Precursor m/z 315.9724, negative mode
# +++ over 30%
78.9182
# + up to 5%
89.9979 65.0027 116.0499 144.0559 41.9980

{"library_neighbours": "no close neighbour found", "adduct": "[M-H]-", "formula": "C13H8BrN3O2", "precursor_ion": "C13H7BrN3O2-", "smiles": "N#Cc1ccc(C=NNC(=O)c2ccc(Br)o2)cc1", "name": "5-bromo-N'-(4-cyanobenzylidene)-2-furohydrazide", "instrument": "Orbitrap ID-X", "collision_energy": "NCE 60"}
